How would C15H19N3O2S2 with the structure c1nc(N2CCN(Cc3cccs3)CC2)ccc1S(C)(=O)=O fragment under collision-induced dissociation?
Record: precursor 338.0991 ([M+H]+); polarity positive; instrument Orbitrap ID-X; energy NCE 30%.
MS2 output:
MINOR	138.0347
MODERATE	128.0504, 191.0635
MAJOR	97.0104
